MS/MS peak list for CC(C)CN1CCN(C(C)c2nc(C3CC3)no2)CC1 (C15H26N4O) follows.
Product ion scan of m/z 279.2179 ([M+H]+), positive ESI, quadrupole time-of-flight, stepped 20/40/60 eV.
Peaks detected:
+++ (> 30 %): 169.1706. ++ (5–30 %): 84.0808	112.1124	279.2179	97.0761. + (≤ 5 %): 112.0994	111.0919	140.1311.
Ion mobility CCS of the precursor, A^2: 172.2
